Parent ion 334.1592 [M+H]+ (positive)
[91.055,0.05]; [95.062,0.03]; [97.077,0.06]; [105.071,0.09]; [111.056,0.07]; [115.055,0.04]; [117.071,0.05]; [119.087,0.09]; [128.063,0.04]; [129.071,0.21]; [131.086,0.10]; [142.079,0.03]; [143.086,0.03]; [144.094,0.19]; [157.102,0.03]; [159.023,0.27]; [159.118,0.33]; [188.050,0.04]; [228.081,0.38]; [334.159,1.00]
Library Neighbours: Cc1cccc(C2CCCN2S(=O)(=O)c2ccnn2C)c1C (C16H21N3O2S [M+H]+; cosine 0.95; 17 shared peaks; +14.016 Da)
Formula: C17H23N3O2S
Diagnostic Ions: 91.055 = benzyl/tropylium
Smiles: Cc1ccc(C)c(C2CCCN2S(=O)(=O)c2c(C)cnn2C)c1
Instrument: Bruker timsTOF Pro 2
Collision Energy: 20/40/60 eV combined
Ccs: 170.9
